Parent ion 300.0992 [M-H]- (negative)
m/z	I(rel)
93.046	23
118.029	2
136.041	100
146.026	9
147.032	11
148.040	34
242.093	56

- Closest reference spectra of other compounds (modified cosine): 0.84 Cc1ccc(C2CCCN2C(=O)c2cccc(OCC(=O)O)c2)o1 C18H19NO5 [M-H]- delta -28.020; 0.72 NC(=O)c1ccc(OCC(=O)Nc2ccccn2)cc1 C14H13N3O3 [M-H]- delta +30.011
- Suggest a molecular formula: C15H15N3O4
- Interpreted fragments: 242.093 C13H12N3O2-, 148.040 C8H6NO2-, 147.032 C8H5NO2-, 136.041 C7H6NO2-, 93.046 C5H5N2-
- Which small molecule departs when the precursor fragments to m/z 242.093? C2H2O2
- Write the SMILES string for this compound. O=C(O)COc1cccc(C(=O)N2CCc3[nH]ncc3C2)c1
- Instrument: Bruker timsTOF Pro 2
- Which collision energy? 40 eV
- CCS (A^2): 165.1
